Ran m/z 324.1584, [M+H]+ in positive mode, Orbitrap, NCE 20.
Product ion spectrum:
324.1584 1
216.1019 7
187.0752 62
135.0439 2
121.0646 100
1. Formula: C20H21NO3
2. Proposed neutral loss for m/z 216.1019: C7H8O
3. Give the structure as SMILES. COc1ccc(CNC(=O)c2oc3c(C)c(C)ccc3c2C)cc1
4. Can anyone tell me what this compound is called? N-(4-methoxybenzyl)-3,6,7-trimethyl-1-benzofuran-2-carboxamide
